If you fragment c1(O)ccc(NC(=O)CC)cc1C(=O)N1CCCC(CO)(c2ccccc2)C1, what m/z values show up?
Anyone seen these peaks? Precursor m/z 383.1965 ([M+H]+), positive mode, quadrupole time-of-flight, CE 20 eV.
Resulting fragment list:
> [174.1283, 91] "C12H16N+"
> [192.0663, 22] "C10H10NO3+"
> [192.1392, 63] "C12H18NO+"
> [365.1870, 22] "C22H25N2O3+"
> [383.1973, 100] "C22H27N2O4+"
